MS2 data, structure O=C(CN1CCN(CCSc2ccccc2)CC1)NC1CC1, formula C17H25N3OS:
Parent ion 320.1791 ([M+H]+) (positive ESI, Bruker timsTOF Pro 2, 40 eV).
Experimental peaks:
> 30 %: 109.011 / 135.027 / 137.043. 5–30 %: 103.055. ≤ 5 %: 91.055 / 98.085 / 104.063 / 125.108 / 126.116 / 235.127.
